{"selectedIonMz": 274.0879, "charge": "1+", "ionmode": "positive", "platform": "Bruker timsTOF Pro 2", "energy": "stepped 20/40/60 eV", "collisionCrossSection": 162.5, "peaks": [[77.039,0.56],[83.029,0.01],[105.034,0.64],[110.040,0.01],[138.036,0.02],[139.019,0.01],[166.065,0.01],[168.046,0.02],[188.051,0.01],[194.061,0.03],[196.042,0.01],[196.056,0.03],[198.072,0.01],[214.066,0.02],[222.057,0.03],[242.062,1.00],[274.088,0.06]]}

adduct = [M+H]+
precursor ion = C15H13FNO3+
formula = C15H12FNO3
smiles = COC(=O)c1ccc(F)c(NC(=O)c2ccccc2)c1
